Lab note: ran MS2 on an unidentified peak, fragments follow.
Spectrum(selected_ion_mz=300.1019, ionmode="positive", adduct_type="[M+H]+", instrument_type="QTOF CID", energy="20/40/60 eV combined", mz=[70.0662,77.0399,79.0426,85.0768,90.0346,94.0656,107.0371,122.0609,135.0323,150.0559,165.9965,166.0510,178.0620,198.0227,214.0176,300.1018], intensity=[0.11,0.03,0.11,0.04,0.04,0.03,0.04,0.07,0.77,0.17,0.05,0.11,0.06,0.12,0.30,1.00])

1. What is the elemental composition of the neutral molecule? C12H17N3O4S
2. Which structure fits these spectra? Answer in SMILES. COC(=O)Nc1ccc(S(=O)(=O)NC2CCNC2)cc1
